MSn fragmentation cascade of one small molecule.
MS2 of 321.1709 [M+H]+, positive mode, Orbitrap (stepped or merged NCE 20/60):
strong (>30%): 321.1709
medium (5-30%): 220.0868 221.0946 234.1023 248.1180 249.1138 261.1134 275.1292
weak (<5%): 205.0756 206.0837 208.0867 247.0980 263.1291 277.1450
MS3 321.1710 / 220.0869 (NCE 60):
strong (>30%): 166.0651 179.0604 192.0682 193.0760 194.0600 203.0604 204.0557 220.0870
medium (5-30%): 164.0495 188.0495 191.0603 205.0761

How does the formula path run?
C19H21N4O+, minus C5H11NO gives C14H10N3+
Question: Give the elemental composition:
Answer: C19H20N4O
Question: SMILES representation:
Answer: CNc1ccc(-c2nc(N3CCOCC3)cc3ccccc23)cn1
Question: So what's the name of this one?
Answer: N-methyl-5-[3-(morpholin-4-yl)isoquinolin-1-yl]pyridin-2-amine
